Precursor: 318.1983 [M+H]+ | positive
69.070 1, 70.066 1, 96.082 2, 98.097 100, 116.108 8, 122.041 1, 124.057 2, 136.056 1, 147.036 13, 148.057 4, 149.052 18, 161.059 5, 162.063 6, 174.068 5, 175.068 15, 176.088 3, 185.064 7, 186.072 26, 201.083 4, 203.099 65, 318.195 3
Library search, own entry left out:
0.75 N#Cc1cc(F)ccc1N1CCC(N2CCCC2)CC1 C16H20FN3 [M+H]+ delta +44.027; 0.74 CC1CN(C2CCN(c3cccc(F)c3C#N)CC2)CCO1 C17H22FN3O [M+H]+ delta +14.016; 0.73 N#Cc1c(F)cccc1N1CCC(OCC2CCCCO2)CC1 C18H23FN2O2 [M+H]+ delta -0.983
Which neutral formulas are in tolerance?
C18H24FN3O (+2.2 ppm), C8H22F3N9O (+3.4 ppm), C18H27N3S (-4.9 ppm), C11H21F2N9 (+7.0 ppm), C15H28FN3OS (-8.5 ppm); 16 CHNOPSFCl formulas within 10 ppm
Elemental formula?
C18H24FN3O
The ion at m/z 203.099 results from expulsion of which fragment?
C6H13NO
Which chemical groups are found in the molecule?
tertiary amine, aniline nitrogen, nitrile, benzene ring, piperidine, pyrrolidine, aryl fluoride
Tentative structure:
N#Cc1cc(F)ccc1N1CCC(OCCN2CCCC2)CC1
Which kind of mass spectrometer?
Bruker timsTOF Pro 2
Collision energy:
40 eV
Collision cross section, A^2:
172.5
